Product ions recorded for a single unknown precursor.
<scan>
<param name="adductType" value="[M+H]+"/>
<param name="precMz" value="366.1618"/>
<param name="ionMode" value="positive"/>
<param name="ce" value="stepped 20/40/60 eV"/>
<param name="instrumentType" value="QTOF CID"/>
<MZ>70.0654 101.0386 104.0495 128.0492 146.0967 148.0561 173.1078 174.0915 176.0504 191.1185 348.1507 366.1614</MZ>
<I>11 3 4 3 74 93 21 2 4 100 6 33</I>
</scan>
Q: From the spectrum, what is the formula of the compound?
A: C21H20FN3O2
Q: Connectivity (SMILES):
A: O=C(Cc1c[nH]c2ccc(F)cc12)NC1CCCN(c2ccccc2)C1=O
